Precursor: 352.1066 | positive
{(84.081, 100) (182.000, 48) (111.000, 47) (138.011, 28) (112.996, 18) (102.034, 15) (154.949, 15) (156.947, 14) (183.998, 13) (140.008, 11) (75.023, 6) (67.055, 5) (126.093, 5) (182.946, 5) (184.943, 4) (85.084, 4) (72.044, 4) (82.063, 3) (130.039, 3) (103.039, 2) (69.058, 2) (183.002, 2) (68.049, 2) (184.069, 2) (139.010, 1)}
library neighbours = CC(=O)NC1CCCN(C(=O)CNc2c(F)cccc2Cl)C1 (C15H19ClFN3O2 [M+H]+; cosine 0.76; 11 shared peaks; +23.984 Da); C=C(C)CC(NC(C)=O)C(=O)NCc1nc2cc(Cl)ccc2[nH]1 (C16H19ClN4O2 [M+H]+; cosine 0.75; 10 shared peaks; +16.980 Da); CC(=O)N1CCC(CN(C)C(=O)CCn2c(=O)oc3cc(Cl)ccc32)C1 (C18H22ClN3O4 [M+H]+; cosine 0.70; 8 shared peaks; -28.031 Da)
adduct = [M+H]+
candidate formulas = C16H18ClN3O4 (+2.1 ppm), C8H23Cl2N7O2S (-5.1 ppm), C10H23Cl2N3O6 (+8.4 ppm); 95 CHNOPSFCl formulas within 10 ppm
formula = C16H18ClN3O4
fragments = 182.000 C8H5ClNO2+, 138.011 C7H5ClN+, 84.081 C5H10N+
smiles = CC(=O)N1CCC(NC(=O)Cn2c(=O)oc3cc(Cl)ccc32)CC1
name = N-(1-acetylpiperidin-4-yl)-2-(6-chloro-2-oxo-2,3-dihydro-1,3-benzoxazol-3-yl)acetamide
instrument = Bruker timsTOF Pro 2
collision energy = 60 eV
ccs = 176.5
